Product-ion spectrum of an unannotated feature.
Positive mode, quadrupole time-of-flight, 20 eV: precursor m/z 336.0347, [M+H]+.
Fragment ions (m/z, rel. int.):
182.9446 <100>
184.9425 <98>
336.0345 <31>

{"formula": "C14H14BrN3O2", "groups": "amide, benzene ring, pyrrolidine, aryl bromide", "smiles": "C(=O)(c1ccccc1Br)N1CCC(c2nc(C)no2)C1", "name": "5-[1-(2-bromobenzoyl)pyrrolidin-3-yl]-3-methyl-1,2,4-oxadiazole"}
